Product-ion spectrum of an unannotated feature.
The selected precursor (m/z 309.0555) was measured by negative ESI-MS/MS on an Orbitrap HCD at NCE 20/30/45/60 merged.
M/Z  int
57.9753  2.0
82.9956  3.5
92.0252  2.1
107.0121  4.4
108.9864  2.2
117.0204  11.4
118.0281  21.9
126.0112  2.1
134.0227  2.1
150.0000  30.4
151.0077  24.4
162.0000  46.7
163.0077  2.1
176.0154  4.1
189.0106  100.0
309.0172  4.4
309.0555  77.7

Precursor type [M-H]-; M(neutral) = 309.0555 + 1.0073 = 310.0628 Da.
Elemental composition C14H10N6OS (-2.9 ppm, RDBE 13), picked from 42 formulas within 5 ppm.
Formulas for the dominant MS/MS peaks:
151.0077 C5H3N4S-, loss of C9H6N2O
150.0000 C5H2N4S-, loss of C9H7N2O
118.0281 C5H2N4-, loss of C9H7N2OS
117.0204 C5HN4-, loss of C9H8N2OS
Substructures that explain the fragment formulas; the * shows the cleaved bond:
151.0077 *Sc1ncnc2nc[nH]c12
150.0000 *Sc1ncnc2nc[nH]c12
118.0281 *c1ncnc2nc[nH]c12
117.0204 *c1ncnc2nc[nH]c12
Output: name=6-{[(5-phenyl-1,3,4-oxadiazol-2-yl)methyl]sulfanyl}-9H-purine; formula=C14H10N6OS; smiles=c1ccc(-c2nnc(CSc3ncnc4nc[nH]c34)o2)cc1
